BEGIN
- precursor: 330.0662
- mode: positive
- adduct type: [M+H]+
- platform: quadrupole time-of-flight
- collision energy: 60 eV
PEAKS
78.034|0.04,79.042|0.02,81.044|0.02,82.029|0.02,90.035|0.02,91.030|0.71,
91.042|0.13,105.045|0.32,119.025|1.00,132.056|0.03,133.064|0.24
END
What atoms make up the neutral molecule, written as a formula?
C14H11N5O3S
Deduced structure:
CS(=O)(=O)Nc1cccc(-c2noc(-c3cc(C#N)c[nH]3)n2)c1
